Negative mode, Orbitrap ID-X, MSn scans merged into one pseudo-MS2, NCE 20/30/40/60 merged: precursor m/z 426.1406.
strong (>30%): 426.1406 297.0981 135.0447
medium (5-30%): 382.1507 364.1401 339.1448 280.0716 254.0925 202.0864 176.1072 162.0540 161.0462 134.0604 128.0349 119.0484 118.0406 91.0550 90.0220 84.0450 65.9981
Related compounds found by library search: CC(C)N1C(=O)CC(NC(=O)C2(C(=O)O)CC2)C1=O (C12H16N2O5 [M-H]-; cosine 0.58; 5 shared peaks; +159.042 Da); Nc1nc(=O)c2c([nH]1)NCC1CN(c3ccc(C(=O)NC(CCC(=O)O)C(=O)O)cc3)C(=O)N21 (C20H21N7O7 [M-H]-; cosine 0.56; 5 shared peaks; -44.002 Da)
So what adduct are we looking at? [M-H]-
Theoretical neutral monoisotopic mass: 427.1492
Candidate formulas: C20H21N5O6 (-3.1 ppm), C14H25F4NO9 (+3.1 ppm), C13H26F4N3O6P (-3.9 ppm); 86 CHNOPSFCl formulas within 5 ppm
Proposed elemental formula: C20H21N5O6
Precursor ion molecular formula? C20H20N5O6-
Give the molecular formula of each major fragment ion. 339.1448 C18H19N4O3-, 128.0349 C5H6NO3-, 84.0450 C4H6NO-
Is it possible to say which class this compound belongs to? Carboxylic acids and derivatives / Amino acids, peptides, and analogues
What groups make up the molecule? carboxylic acid; amide; benzene ring; pyrimidine
Annotation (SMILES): Nc1nc(=O)c2c(CCc3ccc(C(=O)NC(CCC(=O)O)C(=O)O)cc3)c[nH]c2[nH]1
